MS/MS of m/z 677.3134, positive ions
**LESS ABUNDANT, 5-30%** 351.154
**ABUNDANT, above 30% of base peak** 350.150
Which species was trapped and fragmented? [2M+Na]+
Identify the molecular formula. C15H25N3O3S
Which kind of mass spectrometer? Bruker timsTOF Pro 2
Energy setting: 20 eV
CCS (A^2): 263.8
